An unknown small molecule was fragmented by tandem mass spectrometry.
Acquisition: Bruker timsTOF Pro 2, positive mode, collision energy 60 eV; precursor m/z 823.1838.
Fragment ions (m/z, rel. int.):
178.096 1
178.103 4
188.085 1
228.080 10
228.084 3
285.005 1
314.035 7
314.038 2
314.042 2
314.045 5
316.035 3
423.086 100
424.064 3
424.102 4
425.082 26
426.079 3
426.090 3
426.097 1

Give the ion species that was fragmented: [2M+Na]+
Anyone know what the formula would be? C19H17ClF4N2O
In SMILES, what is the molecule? C(c1ccccc1F)N(CC(=O)Nc1c(Cl)cccc1C(F)(F)F)C1CC1
